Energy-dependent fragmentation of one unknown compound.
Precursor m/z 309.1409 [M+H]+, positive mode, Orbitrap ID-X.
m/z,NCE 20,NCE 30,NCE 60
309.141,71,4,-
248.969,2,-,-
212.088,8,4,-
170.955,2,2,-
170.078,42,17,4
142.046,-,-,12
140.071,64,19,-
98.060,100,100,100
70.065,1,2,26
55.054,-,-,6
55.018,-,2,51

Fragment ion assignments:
170.078 C9H10F2N+, 142.046 C7H6F2N+, 140.071 C7H10NO2+, 98.060 C5H8NO+, 70.065 C4H8N+, 55.018 C3H3O+
Which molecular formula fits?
C16H18F2N2O2
Canonical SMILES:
O=C1CCCC(CC(=O)N2CCCc3cc(F)c(F)cc32)N1
